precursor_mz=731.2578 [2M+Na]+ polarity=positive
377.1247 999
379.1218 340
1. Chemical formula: C17H23ClN2O4
2. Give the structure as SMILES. COc1ccc(CCNC(=O)C2(O)CCCN(C(C)=O)C2)c(Cl)c1
3. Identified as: 1-acetyl-N-[2-(2-chloro-4-methoxyphenyl)ethyl]-3-hydroxypiperidine-3-carboxamide
4. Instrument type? Bruker timsTOF Pro 2
5. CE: 20/40/60 eV combined
6. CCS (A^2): 254.8
